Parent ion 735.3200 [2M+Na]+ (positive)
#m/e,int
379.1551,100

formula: C19H21FN4O2
instrument: Bruker timsTOF Pro 2
collision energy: 40 eV
ccs: 261.0
